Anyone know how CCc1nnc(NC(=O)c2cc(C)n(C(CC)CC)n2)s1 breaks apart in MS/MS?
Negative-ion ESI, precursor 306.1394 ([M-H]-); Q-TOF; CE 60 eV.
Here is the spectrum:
81.045=100.0
134.036=5.1
149.047=38.7
149.052=19.0
161.047=54.2
175.063=7.6
219.126=29.0
